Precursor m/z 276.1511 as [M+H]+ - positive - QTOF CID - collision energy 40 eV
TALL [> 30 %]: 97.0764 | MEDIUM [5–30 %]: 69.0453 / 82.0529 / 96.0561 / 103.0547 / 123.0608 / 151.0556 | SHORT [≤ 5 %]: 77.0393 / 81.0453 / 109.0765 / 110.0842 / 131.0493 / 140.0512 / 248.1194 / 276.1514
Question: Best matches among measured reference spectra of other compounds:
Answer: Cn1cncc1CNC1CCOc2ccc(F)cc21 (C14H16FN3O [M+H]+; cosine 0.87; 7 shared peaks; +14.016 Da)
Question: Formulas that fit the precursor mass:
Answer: C15H18FN3O (+1.6 ppm), C13H23FNO2P (-4.4 ppm), C14H23ClFNO (-5.1 ppm), C18H17N3 (+5.7 ppm); 12 CHNOPSFCl formulas within 10 ppm
Question: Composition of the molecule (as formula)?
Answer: C15H18FN3O
Question: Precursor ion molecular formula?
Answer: C15H19FN3O+
Question: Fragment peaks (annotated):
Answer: 151.0556 C9H8FO+, 123.0608 C8H8F+, 103.0547 C8H7+, 97.0764 C5H9N2+, 69.0453 C3H5N2+
Question: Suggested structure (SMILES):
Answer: CCn1cncc1CNC1CCOc2c(F)cccc21
